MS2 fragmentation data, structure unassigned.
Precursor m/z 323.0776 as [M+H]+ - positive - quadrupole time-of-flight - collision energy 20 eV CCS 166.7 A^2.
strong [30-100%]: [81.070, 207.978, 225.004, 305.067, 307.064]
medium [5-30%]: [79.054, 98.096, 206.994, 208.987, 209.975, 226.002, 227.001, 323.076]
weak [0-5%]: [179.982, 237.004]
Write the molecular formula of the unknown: C13H14ClF3N2O2. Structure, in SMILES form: O=C(NC(CO)C1CCC1)c1ncc(C(F)(F)F)cc1Cl.
